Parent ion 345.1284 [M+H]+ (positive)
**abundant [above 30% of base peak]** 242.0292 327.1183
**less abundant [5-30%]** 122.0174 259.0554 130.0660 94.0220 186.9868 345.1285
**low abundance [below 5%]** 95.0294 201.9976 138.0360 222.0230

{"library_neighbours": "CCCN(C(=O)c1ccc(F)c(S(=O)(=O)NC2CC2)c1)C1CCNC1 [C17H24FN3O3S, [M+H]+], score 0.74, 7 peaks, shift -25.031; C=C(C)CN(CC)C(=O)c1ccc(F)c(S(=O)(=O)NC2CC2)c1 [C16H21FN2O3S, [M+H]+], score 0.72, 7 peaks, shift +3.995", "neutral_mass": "344.1206", "formula": "C15H21FN2O4S", "neutral_losses": "H2O (water) to 327.1183", "smiles": "CCCC(O)CNC(=O)c1ccc(F)c(S(=O)(=O)NC2CC2)c1", "instrument": "Bruker timsTOF Pro 2", "collision_energy": "stepped 20/40/60 eV", "ccs": "186.3"}
